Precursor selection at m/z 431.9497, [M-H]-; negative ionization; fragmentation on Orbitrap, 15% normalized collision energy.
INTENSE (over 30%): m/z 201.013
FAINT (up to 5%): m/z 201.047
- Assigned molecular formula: C14H13BrFN3O3S2
- Candidate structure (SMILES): c1c(F)ccc2c1N(CCNC(=O)c1cc(Br)cs1)S(=O)(=O)N2C
